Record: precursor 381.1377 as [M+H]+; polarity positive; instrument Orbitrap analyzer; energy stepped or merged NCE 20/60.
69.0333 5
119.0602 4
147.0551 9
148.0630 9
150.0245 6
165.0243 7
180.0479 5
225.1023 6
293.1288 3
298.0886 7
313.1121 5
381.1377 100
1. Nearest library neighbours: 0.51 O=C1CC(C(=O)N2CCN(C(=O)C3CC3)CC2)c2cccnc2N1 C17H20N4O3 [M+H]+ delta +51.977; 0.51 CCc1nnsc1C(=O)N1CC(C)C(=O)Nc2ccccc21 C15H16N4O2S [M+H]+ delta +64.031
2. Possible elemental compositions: C16H25FO7S (-0.2 ppm), C20H20N4O2S (-0.7 ppm), C17H27ClFO4P (-4.0 ppm); 60 CHNOPSFCl formulas within 5 ppm
3. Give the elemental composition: C20H20N4O2S
4. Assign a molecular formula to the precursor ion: C20H21N4O2S+
5. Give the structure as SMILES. COc1ccc(N(C)c2nnc(-c3ccc(NC(=O)C4CC4)cc3)s2)cc1
